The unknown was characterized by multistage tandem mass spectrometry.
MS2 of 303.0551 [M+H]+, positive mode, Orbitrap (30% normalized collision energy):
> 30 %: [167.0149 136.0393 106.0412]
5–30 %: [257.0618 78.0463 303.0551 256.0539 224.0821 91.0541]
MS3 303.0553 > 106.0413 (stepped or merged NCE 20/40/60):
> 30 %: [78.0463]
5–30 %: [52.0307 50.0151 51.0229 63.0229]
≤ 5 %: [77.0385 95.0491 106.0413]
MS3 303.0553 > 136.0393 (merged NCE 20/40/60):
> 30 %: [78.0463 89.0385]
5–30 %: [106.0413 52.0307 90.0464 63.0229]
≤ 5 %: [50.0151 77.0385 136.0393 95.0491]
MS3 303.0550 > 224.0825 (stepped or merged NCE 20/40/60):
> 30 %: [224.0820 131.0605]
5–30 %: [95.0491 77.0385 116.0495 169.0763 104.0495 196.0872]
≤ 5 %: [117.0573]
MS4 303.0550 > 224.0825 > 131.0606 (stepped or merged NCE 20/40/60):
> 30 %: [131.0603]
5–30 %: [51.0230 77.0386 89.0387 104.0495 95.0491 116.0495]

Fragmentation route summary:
C13H11N4O3S+ -(C6H5N4O2S)-> C7H6O+
C13H11N4O3S+ -(C6H5N3OS)-> C7H6NO2+
formula	C13H10N4O3S
smiles	O=[N+]([O-])c1ccc(CSc2n[nH]c(-c3ccco3)n2)cc1
